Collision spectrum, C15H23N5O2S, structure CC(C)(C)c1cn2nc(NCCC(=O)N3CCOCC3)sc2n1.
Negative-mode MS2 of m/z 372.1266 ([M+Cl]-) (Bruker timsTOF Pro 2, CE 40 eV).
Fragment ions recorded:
86.0620(7)
93.0100(4)
128.0708(100)
140.0817(30)
154.0562(14)
155.0644(9)
155.0683(3)
180.0719(4)
180.0772(7)
182.0929(97)
195.0693(3)
